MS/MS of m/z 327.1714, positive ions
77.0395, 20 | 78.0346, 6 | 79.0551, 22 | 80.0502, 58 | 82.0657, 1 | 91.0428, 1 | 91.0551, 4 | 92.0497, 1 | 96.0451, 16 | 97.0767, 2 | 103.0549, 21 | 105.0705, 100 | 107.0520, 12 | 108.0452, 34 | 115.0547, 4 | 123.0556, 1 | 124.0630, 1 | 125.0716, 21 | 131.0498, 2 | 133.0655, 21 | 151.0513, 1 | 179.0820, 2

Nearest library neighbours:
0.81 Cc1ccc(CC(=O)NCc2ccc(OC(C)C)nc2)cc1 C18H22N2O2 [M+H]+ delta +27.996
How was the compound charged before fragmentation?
[M+H]+
Which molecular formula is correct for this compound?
C19H22N2O3
Identify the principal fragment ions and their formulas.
108.0452 C6H6NO+; 105.0705 C8H9+; 80.0502 C5H6N+
Which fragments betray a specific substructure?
91.0551 = benzyl/tropylium, 77.0395 = phenyl
Report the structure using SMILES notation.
c1(OCCC)cc(CNC(=O)C2COc3ccccc3C2)ccn1
Instrument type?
Bruker timsTOF Pro 2
CE:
60 eV
Collision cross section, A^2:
176.7
